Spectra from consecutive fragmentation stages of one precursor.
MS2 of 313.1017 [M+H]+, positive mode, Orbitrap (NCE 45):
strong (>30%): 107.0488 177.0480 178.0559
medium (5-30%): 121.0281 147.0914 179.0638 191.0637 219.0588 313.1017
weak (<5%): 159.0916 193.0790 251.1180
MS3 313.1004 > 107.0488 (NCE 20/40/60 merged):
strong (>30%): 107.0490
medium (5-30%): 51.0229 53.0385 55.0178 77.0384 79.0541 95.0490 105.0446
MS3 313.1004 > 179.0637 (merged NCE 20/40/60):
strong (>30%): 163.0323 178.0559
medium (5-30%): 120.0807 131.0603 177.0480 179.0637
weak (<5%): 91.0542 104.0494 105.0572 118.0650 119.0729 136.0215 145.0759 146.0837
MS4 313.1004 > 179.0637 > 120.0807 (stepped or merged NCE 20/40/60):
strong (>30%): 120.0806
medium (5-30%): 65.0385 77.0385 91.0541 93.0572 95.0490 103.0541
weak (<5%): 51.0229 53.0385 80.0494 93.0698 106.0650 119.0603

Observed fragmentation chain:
C17H17N2O2S+ -(C10H10N2OS)-> C7H7O+
C17H17N2O2S+ -(C8H6O2)-> C9H11N2S+ -(CHNS)-> C8H10N+
formula	C17H16N2O2S
smiles	Cc1cc2nc(SCC(=O)c3ccc(O)cc3)[nH]c2cc1C
